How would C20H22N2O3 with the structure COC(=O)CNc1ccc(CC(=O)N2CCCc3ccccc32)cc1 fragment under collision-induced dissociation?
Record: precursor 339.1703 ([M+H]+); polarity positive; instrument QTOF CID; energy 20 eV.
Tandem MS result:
(134.0969, 24); (178.0868, 100); (206.0816, 7); (279.1493, 9); (339.1711, 55)
Collision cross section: 188.1
